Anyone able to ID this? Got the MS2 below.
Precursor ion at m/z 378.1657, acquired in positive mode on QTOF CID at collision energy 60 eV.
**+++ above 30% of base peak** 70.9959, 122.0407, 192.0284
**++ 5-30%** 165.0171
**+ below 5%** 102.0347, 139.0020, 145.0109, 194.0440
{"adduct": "[M+H]+", "formula": "C19H24FN3O2S", "rdbe": "9", "groups": "amide; secondary amine; benzene ring; morpholine; thiazole; aryl fluoride", "smiles": "CC(C)C(NCc1csc(-c2ccccc2F)n1)C(=O)N1CCOCC1"}
